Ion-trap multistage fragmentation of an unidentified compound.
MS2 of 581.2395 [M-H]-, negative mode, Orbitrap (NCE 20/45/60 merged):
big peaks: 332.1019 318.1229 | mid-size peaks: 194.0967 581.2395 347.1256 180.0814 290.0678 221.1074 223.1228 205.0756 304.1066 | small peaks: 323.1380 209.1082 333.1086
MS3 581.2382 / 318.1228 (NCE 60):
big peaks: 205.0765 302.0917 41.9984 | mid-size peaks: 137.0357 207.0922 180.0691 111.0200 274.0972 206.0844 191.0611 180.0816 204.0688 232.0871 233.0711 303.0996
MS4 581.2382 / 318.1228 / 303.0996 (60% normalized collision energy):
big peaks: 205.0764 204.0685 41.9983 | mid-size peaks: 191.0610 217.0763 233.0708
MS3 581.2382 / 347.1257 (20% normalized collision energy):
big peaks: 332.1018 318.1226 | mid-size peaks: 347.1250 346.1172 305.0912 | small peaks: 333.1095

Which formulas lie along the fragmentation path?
C33H33N4O6-, minus C14H17NO4 gives C19H16N3O2-, minus CH3 gives C18H13N3O2-
C33H33N4O6-, minus C16H14N2 gives C17H19N2O6-
formula	C33H34N4O6
class	Pyrroloindoles
smiles	COC1C2(O)C(=O)N3C=CC(C)(C)c4[nH]c5ccccc5c4C=C3C(=O)N2C23C(CO)C(C)(C)N2c2ccccc2C13O
name	Okaramine D
